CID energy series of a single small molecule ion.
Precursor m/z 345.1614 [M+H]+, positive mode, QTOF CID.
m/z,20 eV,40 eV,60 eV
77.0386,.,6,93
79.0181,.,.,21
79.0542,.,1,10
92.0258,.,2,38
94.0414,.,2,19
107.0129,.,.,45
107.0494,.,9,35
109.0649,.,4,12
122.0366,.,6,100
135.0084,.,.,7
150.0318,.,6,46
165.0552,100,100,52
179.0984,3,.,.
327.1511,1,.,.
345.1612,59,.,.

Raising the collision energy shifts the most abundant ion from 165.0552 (C9H9O3+) to 122.0366 (C7H6O2+).
Fragments: 165.0552 C9H9O3+, 122.0366 C7H6O2+, 109.0649 C7H9O+, 107.0494 C7H7O+, 94.0414 C6H6O+, 92.0258 C6H4O+, 77.0386 C6H5+
Formula: C19H21FN2O3
Smiles: COc1ccc(OC)c(C(=O)Nc2c(F)cccc2N2CCCC2)c1
Name: N-[2-fluoro-6-(pyrrolidin-1-yl)phenyl]-2,5-dimethoxybenzamide
